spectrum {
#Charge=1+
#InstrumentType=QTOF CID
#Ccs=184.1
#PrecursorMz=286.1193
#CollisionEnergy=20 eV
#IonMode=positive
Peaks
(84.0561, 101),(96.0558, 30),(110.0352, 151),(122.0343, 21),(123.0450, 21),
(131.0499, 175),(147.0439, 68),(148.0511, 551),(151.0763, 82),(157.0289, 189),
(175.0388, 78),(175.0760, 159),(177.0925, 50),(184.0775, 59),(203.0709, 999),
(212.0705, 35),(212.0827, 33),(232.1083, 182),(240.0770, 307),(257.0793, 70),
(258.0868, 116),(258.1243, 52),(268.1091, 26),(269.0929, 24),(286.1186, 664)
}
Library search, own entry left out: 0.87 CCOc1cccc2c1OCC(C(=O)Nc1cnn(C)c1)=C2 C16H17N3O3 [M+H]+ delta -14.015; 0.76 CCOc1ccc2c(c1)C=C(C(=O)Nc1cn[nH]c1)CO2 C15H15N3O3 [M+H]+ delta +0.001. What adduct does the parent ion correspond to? [M+H]+. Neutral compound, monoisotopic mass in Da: 285.1113. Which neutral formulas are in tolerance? C12H16FN3O4 (-1.6 ppm), C15H15N3O3 (+2.4 ppm), C14H20ClNO3 (-4.0 ppm), C11H21ClFNO4 (-8.0 ppm); 28 CHNOPSFCl formulas within 10 ppm. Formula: C15H15N3O3. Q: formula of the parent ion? C15H16N3O3+. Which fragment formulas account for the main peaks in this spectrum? 240.0770 C13H10N3O2+, 203.0709 C12H11O3+, 148.0511 C7H6N3O+. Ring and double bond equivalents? 10. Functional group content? amide, benzene ring, pyrazole. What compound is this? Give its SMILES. CCOc1cccc2c1OCC(C(=O)Nc1cn[nH]c1)=C2.
